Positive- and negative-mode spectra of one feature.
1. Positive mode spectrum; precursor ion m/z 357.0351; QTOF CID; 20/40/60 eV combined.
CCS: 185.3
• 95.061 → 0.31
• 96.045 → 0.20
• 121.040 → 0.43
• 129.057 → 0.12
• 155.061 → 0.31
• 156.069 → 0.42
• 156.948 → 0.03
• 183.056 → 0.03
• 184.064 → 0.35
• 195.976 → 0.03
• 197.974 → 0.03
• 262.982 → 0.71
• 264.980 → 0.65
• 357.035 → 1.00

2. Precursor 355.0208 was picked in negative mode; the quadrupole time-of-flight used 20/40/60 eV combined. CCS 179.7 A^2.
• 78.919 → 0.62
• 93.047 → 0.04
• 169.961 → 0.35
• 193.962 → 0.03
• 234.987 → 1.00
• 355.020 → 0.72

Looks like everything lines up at 356.0278 from 357.0351 as [M+H]+; 356.0281 from 355.0208 as [M-H]- neutral.
1. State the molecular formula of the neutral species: C16H13BrN4O
2. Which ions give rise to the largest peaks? from the [M-H]- precursor, 234.987 C10H8BrN2-; 93.047 C5H5N2-; 78.919 Br-
3. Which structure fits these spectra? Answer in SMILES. Cc1c(C(=O)Nc2cccnc2)cnn1-c1ccc(Br)cc1
